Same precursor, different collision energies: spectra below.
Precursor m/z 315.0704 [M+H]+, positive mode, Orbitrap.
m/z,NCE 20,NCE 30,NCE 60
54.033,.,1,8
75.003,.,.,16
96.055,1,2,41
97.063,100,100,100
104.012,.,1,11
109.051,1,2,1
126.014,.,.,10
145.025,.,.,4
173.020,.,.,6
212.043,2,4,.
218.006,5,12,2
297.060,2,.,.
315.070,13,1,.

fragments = 218.006 C8H3F3NO3+, 97.063 C4H7N3+
formula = C12H9F3N4O3
smiles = Cn1ccc(NC(=O)c2ccc(C(F)(F)F)cc2[N+](=O)[O-])n1
